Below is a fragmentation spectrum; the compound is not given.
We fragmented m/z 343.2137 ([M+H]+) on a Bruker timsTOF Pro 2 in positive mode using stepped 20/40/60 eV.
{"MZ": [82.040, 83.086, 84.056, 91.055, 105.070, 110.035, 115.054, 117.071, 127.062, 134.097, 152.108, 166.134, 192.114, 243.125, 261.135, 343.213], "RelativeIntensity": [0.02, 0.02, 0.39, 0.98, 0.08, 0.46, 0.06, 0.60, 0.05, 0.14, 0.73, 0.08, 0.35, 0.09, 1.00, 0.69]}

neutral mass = 342.2056
precursor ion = C19H27N4O2+
fragments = 261.135 C13H17N4O2+, 152.108 C9H14NO+, 117.071 C9H9+, 110.035 C4H4N3O+, 91.055 C7H7+
diagnostic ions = 91.055 = benzyl/tropylium
formula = C19H26N4O2
rdbe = 9
groups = alcohol, urea, benzene ring, pyrazole
smiles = O=C(Nc1ccnn1C1CCCCC1)NC(CO)Cc1ccccc1
